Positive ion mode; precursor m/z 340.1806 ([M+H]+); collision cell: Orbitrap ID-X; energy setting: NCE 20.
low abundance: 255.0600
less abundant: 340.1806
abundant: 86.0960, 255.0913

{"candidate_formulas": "C16H31Cl2NO2 (+0.4 ppm), C15H25N5O2S (+1.3 ppm), C10H26ClN9S (+3.8 ppm), C20H22FN3O (-4.0 ppm), C12H24ClF2N7 (-4.9 ppm); 17 CHNOPSFCl formulas within 5 ppm", "formula": "C15H25N5O2S", "neutral_losses": "C5H11N (piperidine) to 255.0913", "smiles": "Cc1nc(C2CN(S(=O)(=O)N3CCCCC3)CC2C2CC2)n[nH]1"}
